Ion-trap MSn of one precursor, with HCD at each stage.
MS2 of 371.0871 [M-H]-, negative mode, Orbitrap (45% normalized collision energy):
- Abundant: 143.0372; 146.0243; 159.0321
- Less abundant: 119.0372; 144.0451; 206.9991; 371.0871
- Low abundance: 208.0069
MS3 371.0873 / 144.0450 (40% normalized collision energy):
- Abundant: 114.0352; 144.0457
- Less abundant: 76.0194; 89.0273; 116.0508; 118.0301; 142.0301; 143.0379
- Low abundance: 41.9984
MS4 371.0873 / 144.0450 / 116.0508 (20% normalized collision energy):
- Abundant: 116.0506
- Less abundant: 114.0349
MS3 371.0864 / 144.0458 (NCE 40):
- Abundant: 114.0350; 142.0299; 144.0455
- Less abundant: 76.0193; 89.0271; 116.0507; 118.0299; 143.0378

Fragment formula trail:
C19H16FN2O3S-, minus C10H10FNO2S gives C9H6NO-, minus CO gives C8H6N-
{"formula": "C19H17FN2O3S", "smiles": "Cc1cc(F)cc2c1CN(S(=O)(=O)c1ccc3[nH]c(=O)ccc3c1)CC2", "name": "6-[(6-fluoro-8-methyl-1,2,3,4-tetrahydroisoquinolin-2-yl)sulfonyl]-1,2-dihydroquinolin-2-one"}
